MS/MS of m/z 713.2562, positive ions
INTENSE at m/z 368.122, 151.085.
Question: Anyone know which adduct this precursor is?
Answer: [2M+Na]+
Question: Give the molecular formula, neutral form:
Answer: C17H19N3O5
Question: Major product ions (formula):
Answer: 368.122 C17H19N3NaO5+, 151.085 C6H12N2NaO+
Question: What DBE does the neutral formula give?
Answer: 10
Question: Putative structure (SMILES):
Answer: CC(=O)NCCN(C(=O)c1ccc(-c2cnco2)cc1)C(C)C(=O)O
Question: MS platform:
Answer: Bruker timsTOF Pro 2
Question: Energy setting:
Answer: 40 eV
Question: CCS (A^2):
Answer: 267.0
